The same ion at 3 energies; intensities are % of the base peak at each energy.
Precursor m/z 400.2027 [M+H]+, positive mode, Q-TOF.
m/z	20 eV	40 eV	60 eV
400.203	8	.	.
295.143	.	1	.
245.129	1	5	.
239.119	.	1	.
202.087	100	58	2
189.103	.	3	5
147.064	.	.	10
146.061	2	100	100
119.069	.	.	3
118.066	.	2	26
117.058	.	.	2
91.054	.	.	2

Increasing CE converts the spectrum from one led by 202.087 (C12H12NO2+) to one led by 146.061 (C9H8NO+).
1. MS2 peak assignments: 202.087 C12H12NO2+, 146.061 C9H8NO+, 118.066 C8H8N+
2. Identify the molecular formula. C25H25N3O2
3. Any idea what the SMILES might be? CCC(=O)N1CCc2cc(C(=O)N3CCn4cccc4C3c3ccccc3)ccc21
